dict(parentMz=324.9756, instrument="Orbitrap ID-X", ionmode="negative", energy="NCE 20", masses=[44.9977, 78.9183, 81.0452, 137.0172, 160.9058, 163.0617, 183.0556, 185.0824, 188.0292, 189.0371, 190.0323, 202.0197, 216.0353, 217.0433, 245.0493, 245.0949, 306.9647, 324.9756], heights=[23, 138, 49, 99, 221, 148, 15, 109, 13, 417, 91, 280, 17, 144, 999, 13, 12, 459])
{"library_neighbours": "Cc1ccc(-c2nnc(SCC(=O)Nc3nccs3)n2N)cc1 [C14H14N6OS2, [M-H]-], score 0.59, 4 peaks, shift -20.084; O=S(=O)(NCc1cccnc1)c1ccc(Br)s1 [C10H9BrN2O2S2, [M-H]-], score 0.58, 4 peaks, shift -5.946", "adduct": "[M-H]-", "formula": "C11H11BrN4OS", "smiles": "CC(=NNC(=O)c1cc(C)[nH]n1)c1ccc(Br)s1"}
